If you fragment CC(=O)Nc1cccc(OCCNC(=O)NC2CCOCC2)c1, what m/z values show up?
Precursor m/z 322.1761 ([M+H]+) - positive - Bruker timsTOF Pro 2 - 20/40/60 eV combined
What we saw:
>30%	195.1136 [C10H15N2O2+] / 152.0715 [C8H10NO2+] / 110.0607 [C6H8NO+] / 171.1139 [C8H15N2O2+]
5-30%	102.0922 [C5H12NO+] / 99.0559 [C4H7N2O+] / 87.0559 [C3H7N2O+] / 179.0821 [C9H11N2O2+] / 322.1752 [C16H24N3O4+] / 85.0651 [C5H9O+]
<5%	221.0926 [C11H13N2O3+] / 93.0342 [C6H5O+] / 136.0763 [C8H10NO+] / 134.0605 [C8H8NO+] / 67.0548 [C5H7+] / 92.0500 [C6H6N+]
Ion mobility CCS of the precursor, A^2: 173.9
